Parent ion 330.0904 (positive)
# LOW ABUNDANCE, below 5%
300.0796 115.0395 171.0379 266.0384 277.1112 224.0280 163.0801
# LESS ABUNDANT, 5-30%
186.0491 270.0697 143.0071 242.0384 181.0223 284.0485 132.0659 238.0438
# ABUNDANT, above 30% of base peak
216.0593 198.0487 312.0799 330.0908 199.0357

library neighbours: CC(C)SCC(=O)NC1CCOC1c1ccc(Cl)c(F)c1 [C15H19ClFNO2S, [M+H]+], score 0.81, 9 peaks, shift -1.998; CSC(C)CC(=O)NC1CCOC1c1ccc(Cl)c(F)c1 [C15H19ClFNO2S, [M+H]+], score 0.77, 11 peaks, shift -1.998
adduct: [M+H]+
neutral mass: 329.0830
formula: C15H17ClFNO4
fragments: 312.0799 C15H16ClFNO3+, 270.0697 C13H14ClFNO2+, 242.0384 C11H10ClFNO2+, 216.0593 C10H12ClFNO+, 198.0487 C10H10ClFN+, 186.0491 C9H10ClFN+, 181.0223 C10H7ClF+, 143.0071 C7H5ClF+
neutral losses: H2O (water) to 312.0799
smiles: CCOC(=O)CC(=O)NC1CCOC1c1ccc(Cl)c(F)c1
instrument: Bruker timsTOF Pro 2
collision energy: 20 eV
ccs: 177.8
